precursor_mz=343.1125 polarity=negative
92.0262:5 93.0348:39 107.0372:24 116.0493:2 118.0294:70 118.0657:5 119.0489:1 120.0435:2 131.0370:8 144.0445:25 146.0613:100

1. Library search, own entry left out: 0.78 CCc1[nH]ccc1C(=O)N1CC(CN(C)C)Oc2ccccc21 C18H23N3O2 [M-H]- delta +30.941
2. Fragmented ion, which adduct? [M-H]-
3. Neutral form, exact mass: 344.1195
4. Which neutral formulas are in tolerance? C18H17F5O (-0.5 ppm), C18H20N2O3S (+0.9 ppm), C15H18F2N2O5 (+4.1 ppm); 81 CHNOPSFCl formulas within 10 ppm
5. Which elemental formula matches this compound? C18H20N2O3S
6. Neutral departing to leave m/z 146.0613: C9H11NO2S
7. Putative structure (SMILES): Cc1cccc(CS(=O)(=O)NCC(C)c2nc3ccccc3o2)c1
8. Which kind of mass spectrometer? Bruker timsTOF Pro 2
9. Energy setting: 60 eV
10. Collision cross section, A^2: 187.5
